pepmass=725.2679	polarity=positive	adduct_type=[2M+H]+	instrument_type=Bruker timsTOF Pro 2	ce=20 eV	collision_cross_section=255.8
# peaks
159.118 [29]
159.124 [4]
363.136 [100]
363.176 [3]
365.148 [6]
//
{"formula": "C18H22N2O4S", "fragments": "159.118 C12H15+", "groups": "amide; sulfonamide; benzene ring; furan", "smiles": "CNS(=O)(=O)c1cc(C(=O)NC2(c3cccc(C)c3)CCCC2)co1"}
